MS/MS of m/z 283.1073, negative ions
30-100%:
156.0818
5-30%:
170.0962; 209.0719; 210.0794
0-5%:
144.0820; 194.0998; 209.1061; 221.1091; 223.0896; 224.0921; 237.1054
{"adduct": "[M-H]-", "formula": "C16H16N2O3", "fragments": "210.0794 C13H10N2O-; 209.0719 C13H9N2O-; 156.0818 C11H10N-", "groups": "carboxylic acid, amide, benzene ring, pyridine", "smiles": "Cc1ccc2nc(C)c(C(=O)NC3(C(=O)O)CC3)cc2c1", "name": "1-(2,6-dimethylquinoline-3-amido)cyclopropane-1-carboxylic acid", "instrument": "Bruker timsTOF Pro 2", "collision_energy": "40 eV", "ccs": "176.2"}
